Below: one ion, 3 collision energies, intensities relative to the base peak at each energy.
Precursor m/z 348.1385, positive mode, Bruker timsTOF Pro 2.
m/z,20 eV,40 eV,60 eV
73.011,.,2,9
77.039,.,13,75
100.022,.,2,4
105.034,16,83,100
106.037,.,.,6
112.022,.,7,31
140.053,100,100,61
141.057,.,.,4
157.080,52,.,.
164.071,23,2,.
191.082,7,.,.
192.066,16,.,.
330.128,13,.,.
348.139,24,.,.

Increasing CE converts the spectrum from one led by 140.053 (C7H10NS+) to one led by 105.034 (C7H5O+).
1. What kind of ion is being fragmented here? [M+H]+
2. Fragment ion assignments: 330.128 C17H20N3O2S+; 192.066 C10H10NO3+; 164.071 C9H10NO2+; 157.080 C7H13N2S+; 140.053 C7H10NS+; 112.022 C5H6NS+; 105.034 C7H5O+; 77.039 C6H5+
3. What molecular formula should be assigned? C17H21N3O3S
4. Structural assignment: CCC(NC(=O)C(CO)NC(=O)c1ccccc1)c1nc(C)cs1
